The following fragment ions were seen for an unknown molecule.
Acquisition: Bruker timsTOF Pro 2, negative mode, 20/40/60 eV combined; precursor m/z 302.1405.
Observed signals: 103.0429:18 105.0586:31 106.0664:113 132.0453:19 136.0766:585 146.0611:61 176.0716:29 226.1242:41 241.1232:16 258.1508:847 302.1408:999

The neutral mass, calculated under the [M-H]- assumption, is 302.1405 + 1.0073 = 303.1478 Da.
A 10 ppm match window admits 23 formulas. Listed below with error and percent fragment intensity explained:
C10H21N7O2S +0.1 ppm, 100%
C17H21NO4 +2.4 ppm, 100%
C12H22ClN5O2 +5.2 ppm, 95%
C11H22N5O3P +5.8 ppm, 100%
C10H18FN7O3 +7.5 ppm, 100%
Tied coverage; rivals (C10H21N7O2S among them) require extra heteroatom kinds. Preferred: C17H21NO4, +2.4 ppm, RDBE 8.
Explained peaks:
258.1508 C16H20NO2-, loss of carbon dioxide (CO2)
226.1242 C15H16NO-, loss of C2H4O3
146.0611 C9H8NO-, loss of C8H12O3
136.0766 C8H10NO-, loss of C9H10O3
106.0664 C7H8N-, loss of C10H12O4
Annotation: C(=O)(CC1=CCCCC1)Nc1cc(COC)cc(C(=O)O)c1, C17H21NO4
